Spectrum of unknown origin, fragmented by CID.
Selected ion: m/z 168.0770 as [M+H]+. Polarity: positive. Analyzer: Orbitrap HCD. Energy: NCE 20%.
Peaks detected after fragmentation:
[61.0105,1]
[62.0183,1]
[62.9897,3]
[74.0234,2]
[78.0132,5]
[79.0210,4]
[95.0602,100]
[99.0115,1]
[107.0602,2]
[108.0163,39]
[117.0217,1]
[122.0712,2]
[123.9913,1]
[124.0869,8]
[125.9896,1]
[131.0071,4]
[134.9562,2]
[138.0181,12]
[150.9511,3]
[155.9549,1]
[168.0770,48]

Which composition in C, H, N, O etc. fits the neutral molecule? C7H9N3O2
Give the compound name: Spinacine
SMILES: O=C(O)C1Cc2nc[nH]c2CN1
